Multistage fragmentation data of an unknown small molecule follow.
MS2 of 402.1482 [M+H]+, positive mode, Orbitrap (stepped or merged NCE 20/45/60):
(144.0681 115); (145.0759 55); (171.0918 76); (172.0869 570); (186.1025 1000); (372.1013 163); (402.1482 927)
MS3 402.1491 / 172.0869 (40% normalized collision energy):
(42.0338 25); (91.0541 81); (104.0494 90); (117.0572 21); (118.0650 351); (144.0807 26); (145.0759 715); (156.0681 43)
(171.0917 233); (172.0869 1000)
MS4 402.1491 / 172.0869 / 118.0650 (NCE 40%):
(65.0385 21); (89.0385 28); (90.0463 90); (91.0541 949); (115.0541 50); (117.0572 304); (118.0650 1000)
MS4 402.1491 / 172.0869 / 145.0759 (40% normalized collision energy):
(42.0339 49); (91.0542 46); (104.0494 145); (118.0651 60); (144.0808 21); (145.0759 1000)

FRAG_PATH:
C20H24N3O4S+, minus C10H14O4S gives C10H10N3+, minus C2H2N2 gives C8H8N+
C20H24N3O4S+, minus C10H14O4S gives C10H10N3+, minus CHN gives C9H9N2+
{"formula": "C20H23N3O4S", "smiles": "COc1cc(S(=O)(=O)NC(C)c2ccc(-n3ccnc3)cc2)c(OC)cc1C"}
